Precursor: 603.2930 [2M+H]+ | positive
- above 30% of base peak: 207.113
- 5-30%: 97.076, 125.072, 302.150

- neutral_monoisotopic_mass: 301.1426
- Identify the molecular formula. C16H19N3O3
- Major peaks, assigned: 302.150 C16H20N3O3+, 207.113 C11H15N2O2+, 97.076 C5H9N2+
- Any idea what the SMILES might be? C1CN(C(=O)c2ccc(Cn3ccccc3=O)o2)CC(C)N1
- Exam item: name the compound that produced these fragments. 1-{[5-(3-methylpiperazine-1-carbonyl)furan-2-yl]methyl}-1,2-dihydropyridin-2-one
- Which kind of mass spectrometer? Bruker timsTOF Pro 2
- CE: 40 eV
- CCS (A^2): 244.4
